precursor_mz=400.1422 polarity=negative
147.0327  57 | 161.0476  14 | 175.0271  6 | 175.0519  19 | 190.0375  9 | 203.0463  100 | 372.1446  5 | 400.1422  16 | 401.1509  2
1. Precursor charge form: [M-H]-
2. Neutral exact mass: 401.1506
3. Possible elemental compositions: C21H24ClN3O3 (-2.8 ppm), C12H25F2N7O2S2 (+3.9 ppm), C20H16FN9 (-4.5 ppm); 120 CHNOPSFCl formulas within 10 ppm
4. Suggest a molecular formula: C21H24ClN3O3
5. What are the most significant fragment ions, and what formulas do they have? 203.0463 C10H7N2O3-; 175.0519 C9H7N2O2-
6. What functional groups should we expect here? amide; lactam; tertiary amine; benzene ring; aryl chloride
7. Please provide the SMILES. CCN(CC)C(CNC(=O)c1ccc2c(c1)OCC(=O)N2)c1ccccc1Cl
8. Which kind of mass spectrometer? Bruker timsTOF Pro 2
9. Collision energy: 40 eV
10. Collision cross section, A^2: 206.0
